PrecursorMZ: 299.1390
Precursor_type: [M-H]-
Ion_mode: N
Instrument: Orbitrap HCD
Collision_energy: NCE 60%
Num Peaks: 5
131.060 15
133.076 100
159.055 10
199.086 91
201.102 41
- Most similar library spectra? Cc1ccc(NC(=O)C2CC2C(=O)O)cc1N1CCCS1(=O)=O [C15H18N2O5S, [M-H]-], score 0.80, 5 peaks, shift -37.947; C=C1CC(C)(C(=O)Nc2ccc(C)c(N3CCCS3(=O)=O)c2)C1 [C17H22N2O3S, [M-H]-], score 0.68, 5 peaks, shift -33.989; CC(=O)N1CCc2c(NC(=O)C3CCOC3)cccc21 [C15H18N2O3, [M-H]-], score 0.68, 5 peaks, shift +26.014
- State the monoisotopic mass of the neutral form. 300.1474
- Formula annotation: C17H20N2O3
- Which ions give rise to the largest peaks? 201.102 C12H13N2O-, 199.086 C12H11N2O-, 159.055 C9H7N2O-, 133.076 C8H9N2-, 131.060 C8H7N2-
- Tentative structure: C1(C(=O)Nc2ccc3c(c2)N(C(=O)C2CCCO2)CC3)CC1
